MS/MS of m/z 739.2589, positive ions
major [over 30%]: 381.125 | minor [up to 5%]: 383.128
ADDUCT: [2M+Na]+
FORMULA: C19H22N2O3S
RDBE: 10
INSTRUMENT: Bruker timsTOF Pro 2
COLLISION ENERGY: 40 eV
CCS: 208.7
